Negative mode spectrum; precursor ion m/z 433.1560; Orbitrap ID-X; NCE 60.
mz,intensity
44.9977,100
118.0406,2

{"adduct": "[M+HCOO]-", "neutral_mass": "388.1569", "candidate_formulas": "C17H29N2O4PS (-2.0 ppm), C19H24N4O3S (+2.3 ppm), C18H26ClFN2O4 (+3.3 ppm), C26H25ClO (-4.1 ppm); 60 CHNOPSFCl formulas within 5 ppm", "formula": "C19H24N4O3S", "smiles": "N#Cc1ccc(N2CCC(C(=O)N(C3CC3)C3CCS(=O)(=O)C3)CC2)nc1"}
